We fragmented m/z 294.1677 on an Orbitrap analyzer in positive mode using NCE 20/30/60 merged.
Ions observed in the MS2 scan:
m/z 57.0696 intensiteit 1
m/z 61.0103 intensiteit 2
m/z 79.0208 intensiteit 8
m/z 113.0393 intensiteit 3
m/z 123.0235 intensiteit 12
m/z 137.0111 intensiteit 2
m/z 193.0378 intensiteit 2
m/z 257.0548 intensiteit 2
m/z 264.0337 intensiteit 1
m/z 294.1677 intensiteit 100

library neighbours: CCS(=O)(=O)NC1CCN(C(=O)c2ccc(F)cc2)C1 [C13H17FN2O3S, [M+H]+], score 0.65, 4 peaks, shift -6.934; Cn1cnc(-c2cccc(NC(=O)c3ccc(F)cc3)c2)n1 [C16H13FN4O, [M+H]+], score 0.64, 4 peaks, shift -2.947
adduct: [M+Na]+
neutral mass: 271.1784
candidate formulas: C14H25NO4 (+0.4 ppm), C15H21N5 (-4.5 ppm)
formula: C14H25NO4
smiles: CCOC(=O)C1CCN(C(=O)COC(C)CC)CC1
